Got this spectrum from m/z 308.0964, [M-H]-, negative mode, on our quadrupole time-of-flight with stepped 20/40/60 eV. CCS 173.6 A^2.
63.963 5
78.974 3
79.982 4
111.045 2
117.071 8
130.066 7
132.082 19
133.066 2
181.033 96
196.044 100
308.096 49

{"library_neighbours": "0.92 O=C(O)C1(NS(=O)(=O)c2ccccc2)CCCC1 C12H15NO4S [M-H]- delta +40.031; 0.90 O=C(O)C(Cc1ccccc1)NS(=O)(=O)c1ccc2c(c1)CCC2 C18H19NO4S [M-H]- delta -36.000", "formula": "C15H19NO4S", "fragments": "196.044 C9H10NO2S-, 181.033 C9H9O2S-, 117.071 C9H9-, 79.982 H2NO2S-, 63.963 O2S-", "groups": "carboxylic acid; sulfonamide; benzene ring", "smiles": "C1CCc2ccc(S(=O)(=O)NC(C)(C(=O)O)C3CC3)cc21"}
